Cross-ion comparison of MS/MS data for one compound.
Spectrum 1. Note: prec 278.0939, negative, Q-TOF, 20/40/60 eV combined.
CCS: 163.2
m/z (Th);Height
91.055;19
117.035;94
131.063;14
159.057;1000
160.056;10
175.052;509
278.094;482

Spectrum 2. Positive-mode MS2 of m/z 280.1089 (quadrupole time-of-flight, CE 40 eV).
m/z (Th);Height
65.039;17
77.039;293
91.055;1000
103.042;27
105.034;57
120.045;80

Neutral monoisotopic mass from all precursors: 279.1012 from 278.0939 as [M-H]-; 279.1016 from 280.1089 as [M+H]+.
Which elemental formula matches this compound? C16H13N3O2
What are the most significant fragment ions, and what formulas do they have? from the [M+H]+ precursor, 91.055 C7H7+; 77.039 C6H5+
Identify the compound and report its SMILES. O=C(Cc1ccccc1)Nc1nonc1-c1ccccc1
